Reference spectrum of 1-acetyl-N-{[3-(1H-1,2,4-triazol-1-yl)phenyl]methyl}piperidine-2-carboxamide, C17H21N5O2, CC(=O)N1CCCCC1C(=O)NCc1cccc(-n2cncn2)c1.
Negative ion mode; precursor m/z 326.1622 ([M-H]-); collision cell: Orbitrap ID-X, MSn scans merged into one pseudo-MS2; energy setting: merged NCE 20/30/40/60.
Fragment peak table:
strong (>30%): 68.0253 130.0537 146.0723 257.1407 284.1514
medium (5-30%): 117.0458 144.0567 152.0715 326.1620
weak (<5%): 158.0722 174.0672
